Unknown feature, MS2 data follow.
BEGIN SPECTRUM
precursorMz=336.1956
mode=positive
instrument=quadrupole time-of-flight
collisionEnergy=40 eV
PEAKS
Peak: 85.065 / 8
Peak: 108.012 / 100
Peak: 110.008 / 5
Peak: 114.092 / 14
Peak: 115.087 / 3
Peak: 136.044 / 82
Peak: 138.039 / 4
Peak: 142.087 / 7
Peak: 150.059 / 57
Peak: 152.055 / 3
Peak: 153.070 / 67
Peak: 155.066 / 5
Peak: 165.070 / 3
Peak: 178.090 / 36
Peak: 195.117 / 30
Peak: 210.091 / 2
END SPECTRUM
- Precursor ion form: [M+H]+
- Which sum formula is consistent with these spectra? C14H29N3O4S
- Assigned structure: CC(C)N(CCCNC(=O)CNC(=O)C(C)(C)C)S(C)(=O)=O
